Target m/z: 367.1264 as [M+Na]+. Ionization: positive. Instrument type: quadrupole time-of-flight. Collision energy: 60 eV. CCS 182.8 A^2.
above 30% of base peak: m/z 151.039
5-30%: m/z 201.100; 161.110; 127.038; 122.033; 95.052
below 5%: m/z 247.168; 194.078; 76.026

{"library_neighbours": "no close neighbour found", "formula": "C18H20N2O5", "precursor_ion": "C18H20N2NaO5+", "rdbe": "10", "smiles": "COc1ccc(C(=O)NCCOc2cccc(NC(C)=O)c2)c(O)c1", "name": "N-[2-(3-acetamidophenoxy)ethyl]-2-hydroxy-4-methoxybenzamide"}
